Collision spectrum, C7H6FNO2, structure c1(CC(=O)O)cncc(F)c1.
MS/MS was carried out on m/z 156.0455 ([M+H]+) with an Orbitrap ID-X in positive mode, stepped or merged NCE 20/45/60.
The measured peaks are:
mz,intensity
111.0476,999
156.0455,904
138.0349,183
84.0367,180
83.0289,115
110.0399,94
128.0505,48
112.0555,36
91.0414,20
